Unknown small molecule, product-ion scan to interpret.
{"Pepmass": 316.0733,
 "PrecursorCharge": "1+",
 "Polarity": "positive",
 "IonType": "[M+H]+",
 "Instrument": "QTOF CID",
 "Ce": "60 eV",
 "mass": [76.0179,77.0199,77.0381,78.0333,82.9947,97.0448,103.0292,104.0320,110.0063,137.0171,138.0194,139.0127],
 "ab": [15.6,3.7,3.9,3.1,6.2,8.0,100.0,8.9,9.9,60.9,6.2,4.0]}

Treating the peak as [M+H]+ leaves a neutral of 316.0733 - 1.0073 = 315.0660 Da.
Mass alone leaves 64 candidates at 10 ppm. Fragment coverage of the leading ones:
C12H11F2N3O5 -2.1 ppm, 100%
C13H12F3N3OS +2.2 ppm, 100%
C13H15F2N3S2 -4.8 ppm, 100%
Although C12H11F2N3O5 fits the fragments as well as C13H12F3N3OS does, the formula is C13H12F3N3OS (+2.2 ppm, RDBE 8).
Fragment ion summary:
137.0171 C6H5N2S+, loss of C7H8F3NO
97.0448 C6H6F+, loss of C7H7F2N3OS
Pretty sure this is CC(NC(=O)c1nc2cccnc2s1)(C1CC1)C(F)(F)F - formula checks out as C13H12F3N3OS.
